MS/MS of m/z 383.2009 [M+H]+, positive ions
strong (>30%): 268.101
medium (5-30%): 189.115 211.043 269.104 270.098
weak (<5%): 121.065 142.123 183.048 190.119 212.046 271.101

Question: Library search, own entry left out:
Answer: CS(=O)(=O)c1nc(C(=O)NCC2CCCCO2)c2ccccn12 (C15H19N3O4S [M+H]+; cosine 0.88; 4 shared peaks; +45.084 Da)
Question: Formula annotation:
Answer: C19H30N2O4S
Question: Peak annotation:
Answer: 268.101 C13H18NO3S+; 211.043 C10H11O3S+; 189.115 C12H15NO+
Question: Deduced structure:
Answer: Cc1cc(S(C)(=O)=O)cc(C(=O)N(C)CCN2CC(C)OC(C)C2)c1C
Question: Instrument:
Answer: Bruker timsTOF Pro 2
Question: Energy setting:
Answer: 40 eV
Question: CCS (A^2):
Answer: 198.8
